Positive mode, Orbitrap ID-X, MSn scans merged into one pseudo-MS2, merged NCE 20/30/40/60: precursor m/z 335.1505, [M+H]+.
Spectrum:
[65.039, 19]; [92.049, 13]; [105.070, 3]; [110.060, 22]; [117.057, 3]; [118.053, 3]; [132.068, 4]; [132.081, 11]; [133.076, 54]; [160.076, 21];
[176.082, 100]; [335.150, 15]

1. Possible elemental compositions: C10H20FN8O2P (+0.4 ppm), C19H18N4O2 (+0.7 ppm), C13H25F3O4S (+2.0 ppm), C17H23N2O3P (-4.2 ppm), C14H18F4N4O (+4.6 ppm); 29 CHNOPSFCl formulas within 5 ppm
2. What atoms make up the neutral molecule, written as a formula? C19H18N4O2
3. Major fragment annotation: 176.082 C9H10N3O+, 160.076 C10H10NO+, 133.076 C8H9N2+
4. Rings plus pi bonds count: 13
5. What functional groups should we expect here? amide; lactam; benzene ring; pyridine; imidazole
6. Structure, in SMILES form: N1C(=O)Cc2cc(C(C)NC(=O)c3cnc4ccc(C)cn34)ccc21
